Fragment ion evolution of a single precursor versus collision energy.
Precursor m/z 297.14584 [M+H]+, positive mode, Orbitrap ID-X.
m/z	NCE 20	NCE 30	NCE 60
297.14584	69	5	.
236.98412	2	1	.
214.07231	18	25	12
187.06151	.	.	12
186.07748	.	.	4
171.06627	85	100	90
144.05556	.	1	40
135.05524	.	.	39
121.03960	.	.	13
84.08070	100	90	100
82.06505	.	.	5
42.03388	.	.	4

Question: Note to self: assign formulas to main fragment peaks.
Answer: 214.07231 C10H8N5O+; 187.06151 C9H7N4O+; 171.06627 C9H7N4+; 144.05556 C8H6N3+; 135.05524 C7H7N2O+; 121.03960 C6H5N2O+; 84.08070 C5H10N+
Question: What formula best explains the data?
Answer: C15H16N6O
Question: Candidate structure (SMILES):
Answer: CN1CCCC1c1nc(-c2ccnc(-n3ccnc3)c2)no1
